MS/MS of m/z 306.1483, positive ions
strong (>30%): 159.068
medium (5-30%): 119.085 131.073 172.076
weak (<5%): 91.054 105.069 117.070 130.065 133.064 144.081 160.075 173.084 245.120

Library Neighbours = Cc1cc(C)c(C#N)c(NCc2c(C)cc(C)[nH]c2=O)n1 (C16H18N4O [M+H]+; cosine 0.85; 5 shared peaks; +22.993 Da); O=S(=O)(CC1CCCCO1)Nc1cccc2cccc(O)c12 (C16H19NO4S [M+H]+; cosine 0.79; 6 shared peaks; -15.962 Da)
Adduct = [M+H]+
Formula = C20H19NO2
Precursor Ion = C20H20NO2+
Rdbe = 12
Smiles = Cc1ccc2cccc(OCC(=O)c3ccc(C)c(C)c3)c2n1
Name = 1-(3,4-dimethylphenyl)-2-[(2-methyl-8-quinolinyl)oxy]ethanone
Instrument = Orbitrap ID-X
Collision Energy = NCE 60%
